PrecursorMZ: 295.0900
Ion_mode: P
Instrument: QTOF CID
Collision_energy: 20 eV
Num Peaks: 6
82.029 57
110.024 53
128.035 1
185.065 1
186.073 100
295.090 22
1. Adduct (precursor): [M+H]+
2. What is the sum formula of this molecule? C14H12F2N2O3
3. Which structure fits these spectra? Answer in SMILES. CC1CN(C(=O)Cc2ccon2)c2cc(F)c(F)cc2O1
